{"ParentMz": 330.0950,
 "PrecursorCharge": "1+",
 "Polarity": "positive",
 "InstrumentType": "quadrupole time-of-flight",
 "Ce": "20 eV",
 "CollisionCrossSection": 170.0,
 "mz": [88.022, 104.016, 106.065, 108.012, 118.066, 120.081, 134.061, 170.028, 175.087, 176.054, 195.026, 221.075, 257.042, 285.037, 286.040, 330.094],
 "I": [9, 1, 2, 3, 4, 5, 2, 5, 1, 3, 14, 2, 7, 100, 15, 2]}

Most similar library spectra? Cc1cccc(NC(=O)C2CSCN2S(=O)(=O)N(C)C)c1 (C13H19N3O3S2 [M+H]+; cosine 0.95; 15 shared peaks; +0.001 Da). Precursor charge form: [M+H]+. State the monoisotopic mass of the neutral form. 329.0868. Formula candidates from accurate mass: C8H14F3N7O2S (-1.4 ppm), C10H17F6NO2S (-2.1 ppm), C13H19N3O3S2 (+2.9 ppm), C12H15N3O8 (+5.5 ppm), C10H17F2N3O5S (+6.2 ppm); 65 CHNOPSFCl formulas within 10 ppm. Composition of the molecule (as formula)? C13H19N3O3S2. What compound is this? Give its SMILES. Cc1ccccc1NC(=O)C1CSCN1S(=O)(=O)N(C)C.
